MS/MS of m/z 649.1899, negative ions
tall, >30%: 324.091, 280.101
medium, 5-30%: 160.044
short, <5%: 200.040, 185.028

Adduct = [2M-H]-
Neutral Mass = 325.0984
Formula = C15H19NO5S
Fragments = 324.091 C15H18NO5S-, 280.101 C14H18NO3S-, 185.028 C8H9O3S-, 160.044 C6H10NO2S-
Groups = carboxylic acid; methoxy; sulfonamide; benzene ring
Name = 3-(methoxymethyl)-5-[(4-methyl-1,2,3,6-tetrahydropyridin-1-yl)sulfonyl]benzoic acid
Smiles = COCc1cc(C(=O)O)cc(S(=O)(=O)N2CC=C(C)CC2)c1
Instrument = Bruker timsTOF Pro 2
Collision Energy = 20/40/60 eV combined
Ccs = 242.1
